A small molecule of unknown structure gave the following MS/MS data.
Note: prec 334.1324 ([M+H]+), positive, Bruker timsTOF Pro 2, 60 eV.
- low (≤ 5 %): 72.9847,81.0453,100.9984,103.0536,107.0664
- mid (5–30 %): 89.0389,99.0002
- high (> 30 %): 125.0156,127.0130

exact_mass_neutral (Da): 333.1244. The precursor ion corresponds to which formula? C17H21ClN3O2+. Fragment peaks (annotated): 125.0156 C7H6Cl+, 103.0536 C8H7+, 89.0389 C7H5+, 81.0453 C4H5N2+. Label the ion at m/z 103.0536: C8H7+. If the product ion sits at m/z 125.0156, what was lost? C10H15N3O2. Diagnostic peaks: 125.0156 = chlorobenzyl. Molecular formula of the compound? C17H20ClN3O2. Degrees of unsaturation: 9. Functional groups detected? amide; benzene ring; pyrazole; aryl chloride. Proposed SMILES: C1CCC(C(=O)N(C)Cc2ccccc2Cl)C(c2cn[nH]c2)O1.
